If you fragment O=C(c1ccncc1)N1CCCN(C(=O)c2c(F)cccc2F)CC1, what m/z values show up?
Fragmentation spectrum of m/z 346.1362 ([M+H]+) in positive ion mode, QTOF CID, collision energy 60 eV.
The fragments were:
184.057 25
141.015 999
135.055 62
113.020 192
106.065 21
106.029 76
98.084 27
96.044 23
94.064 31
93.057 33
80.049 387
79.042 179
78.034 136
Ion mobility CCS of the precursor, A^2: 178.6
